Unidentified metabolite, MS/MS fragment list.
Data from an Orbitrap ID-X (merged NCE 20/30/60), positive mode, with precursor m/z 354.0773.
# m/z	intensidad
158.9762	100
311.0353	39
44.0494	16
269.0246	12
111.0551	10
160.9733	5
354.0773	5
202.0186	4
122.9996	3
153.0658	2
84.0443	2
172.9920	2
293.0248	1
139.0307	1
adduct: [M+H]+
precursor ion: C16H18Cl2N3O2+
formula: C16H17Cl2N3O2
rdbe: 9
groups: amide, primary amine, benzene ring, pyridine, aryl chloride
smiles: CC(N)CC(=O)Nc1ccc(=O)n(Cc2ccc(Cl)c(Cl)c2)c1
